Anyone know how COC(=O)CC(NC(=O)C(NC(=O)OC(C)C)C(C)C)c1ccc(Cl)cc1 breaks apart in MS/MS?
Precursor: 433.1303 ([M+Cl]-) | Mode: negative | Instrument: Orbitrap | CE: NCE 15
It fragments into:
big peaks (>30%): m/z 433.1288, 337.0948 [C16H18ClN2O4-]
mid-size peaks (5-30%): m/z 286.9533, 141.0667 [C6H9N2O2-]
